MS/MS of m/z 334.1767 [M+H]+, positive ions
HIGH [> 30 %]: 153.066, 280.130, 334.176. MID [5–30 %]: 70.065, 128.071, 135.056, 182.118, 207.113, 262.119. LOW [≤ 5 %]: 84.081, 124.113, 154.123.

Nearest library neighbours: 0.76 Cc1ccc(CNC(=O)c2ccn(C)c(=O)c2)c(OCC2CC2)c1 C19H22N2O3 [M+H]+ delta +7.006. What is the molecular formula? C17H23N3O4. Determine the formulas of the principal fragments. 280.130 C13H18N3O4+; 262.119 C13H16N3O3+; 207.113 C11H15N2O2+; 182.118 C10H16NO2+; 153.066 C7H9N2O2+; 135.056 C7H7N2O+; 128.071 C6H10NO2+; 70.065 C4H8N+. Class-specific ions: 70.065 = pyrrolinium (proline/pyrrolidine immonium). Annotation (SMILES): C1C(Oc2ccnc(C(=O)NC)c2)CCN1C(=O)COCC1CC1. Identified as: 4-({1-[2-(cyclopropylmethoxy)acetyl]pyrrolidin-3-yl}oxy)-N-methylpyridine-2-carboxamide. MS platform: Bruker timsTOF Pro 2. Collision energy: 20 eV. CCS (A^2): 174.1.
